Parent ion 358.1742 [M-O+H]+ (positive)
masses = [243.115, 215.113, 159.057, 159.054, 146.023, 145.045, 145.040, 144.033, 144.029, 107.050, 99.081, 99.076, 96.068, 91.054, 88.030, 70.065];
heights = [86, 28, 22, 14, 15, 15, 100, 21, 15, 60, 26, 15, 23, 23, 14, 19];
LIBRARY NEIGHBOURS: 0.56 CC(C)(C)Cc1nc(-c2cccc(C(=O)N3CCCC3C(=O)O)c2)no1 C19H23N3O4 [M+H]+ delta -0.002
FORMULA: C17H22F3N3O3
SMILES: CC(Oc1ncccc1C(=O)NCCC(=O)N1CCCCC1)C(F)(F)F
INSTRUMENT: Bruker timsTOF Pro 2
COLLISION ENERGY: 60 eV
CCS: 195.1
